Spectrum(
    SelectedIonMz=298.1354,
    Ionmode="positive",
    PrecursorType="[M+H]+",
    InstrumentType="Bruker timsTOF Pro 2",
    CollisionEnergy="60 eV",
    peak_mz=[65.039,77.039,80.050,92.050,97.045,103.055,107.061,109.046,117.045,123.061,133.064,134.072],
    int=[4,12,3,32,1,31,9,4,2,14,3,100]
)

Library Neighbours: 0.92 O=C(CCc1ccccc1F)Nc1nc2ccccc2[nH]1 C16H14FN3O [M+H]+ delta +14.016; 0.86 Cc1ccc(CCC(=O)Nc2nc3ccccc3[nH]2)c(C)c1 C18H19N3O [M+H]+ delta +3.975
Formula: C17H16FN3O
Fragments: 123.061 C8H8F+, 109.046 C7H6F+, 77.039 C6H5+
Smiles: CC(CC(=O)Nc1nc2ccccc2[nH]1)c1ccc(F)cc1
